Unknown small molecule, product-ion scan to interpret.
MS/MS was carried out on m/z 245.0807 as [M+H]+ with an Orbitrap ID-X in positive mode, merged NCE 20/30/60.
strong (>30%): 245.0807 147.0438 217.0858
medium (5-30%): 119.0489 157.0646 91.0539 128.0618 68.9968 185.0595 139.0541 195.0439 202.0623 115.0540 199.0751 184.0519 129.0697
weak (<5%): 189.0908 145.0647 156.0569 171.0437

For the [M+H]+ case the neutral comes to 245.0807 - 1.0073 = 244.0734 Da.
11 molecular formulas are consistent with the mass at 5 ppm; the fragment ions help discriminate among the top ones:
C12H14F2OS +0.3 ppm, 49%
C14H12O4 -0.6 ppm, 96%
C6H14ClFN4O3 -1.7 ppm, 53%
C8H13N4O3P +3.7 ppm, 64%
Taking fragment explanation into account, C14H12O4 ranks highest (-0.6 ppm; RDBE 9).
Working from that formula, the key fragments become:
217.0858 C13H13O3+, loss of carbon monoxide (CO)
202.0623 C12H10O3+, loss of C2H3O
199.0751 C13H11O2+, loss of CH2O2
195.0439 C13H7O2+, loss of CH6O2
185.0595 C12H9O2+, loss of C2H4O2
184.0519 C12H8O2+, loss of C2H5O2
119.0489 C8H7O+, loss of C6H6O3
91.0539 C7H7+, loss of C7H6O4; benzyl/tropylium
Substructure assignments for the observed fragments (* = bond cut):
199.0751 *c1ccc(C=Cc2cc(*)cc(=O)o2)cc1
195.0439 *c1ccc(C=Cc2cc(*)cc(=O)o2)cc1
119.0489 *C=Cc1ccc(O)cc1
NP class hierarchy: Shikimates and Phenylpropanoids; Styrylpyrones
Structure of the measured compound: 6-[2-(4-Hydroxyphenyl)ethenyl]-4-methoxypyran-2-one, C14H12O4, COc1cc(C=Cc2ccc(O)cc2)oc(=O)c1.
